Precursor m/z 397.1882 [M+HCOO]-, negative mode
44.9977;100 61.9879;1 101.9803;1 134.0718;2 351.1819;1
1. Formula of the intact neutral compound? C20H24N4O2
2. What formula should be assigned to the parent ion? C21H25N4O4-
3. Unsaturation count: 11
4. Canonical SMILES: Cc1cnn(-c2ccc(C(=O)N3CCC(NC(=O)C4CC4)CC3)cc2)c1
5. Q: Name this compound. N-{1-[4-(4-methyl-1H-pyrazol-1-yl)benzoyl]piperidin-4-yl}cyclopropanecarboxamide
6. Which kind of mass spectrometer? Orbitrap ID-X
7. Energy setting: 30% (normalized)
